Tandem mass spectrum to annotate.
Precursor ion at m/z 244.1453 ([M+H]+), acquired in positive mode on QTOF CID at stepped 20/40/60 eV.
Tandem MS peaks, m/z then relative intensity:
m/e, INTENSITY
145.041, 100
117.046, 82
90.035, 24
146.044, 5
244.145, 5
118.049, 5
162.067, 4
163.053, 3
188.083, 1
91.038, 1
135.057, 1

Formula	C14H17N3O
Name	N-(1,2,2-trimethylcyclopropyl)pyrrolo[1,2-c]pyrimidine-3-carboxamide
Smiles	CC1(C)CC1(C)NC(=O)c1cc2cccn2cn1
